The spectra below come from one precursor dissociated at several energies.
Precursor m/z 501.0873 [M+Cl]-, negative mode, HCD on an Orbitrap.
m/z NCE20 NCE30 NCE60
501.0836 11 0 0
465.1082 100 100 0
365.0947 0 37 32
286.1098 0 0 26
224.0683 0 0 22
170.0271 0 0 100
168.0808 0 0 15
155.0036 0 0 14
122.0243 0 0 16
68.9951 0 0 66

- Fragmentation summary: 465.1082 C22H20F3N2O4S-, 68.9951 CF3-
- What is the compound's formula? C22H21F3N2O4S
- Compound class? Benzenoids > Benzene and substituted derivatives > Anilides
- Structural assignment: Cc1c(C(=O)Nc2ccc(S(C)(=O)=O)cc2)cn(CCO)c1-c1ccccc1C(F)(F)F
- Proposed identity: Esaxerenone
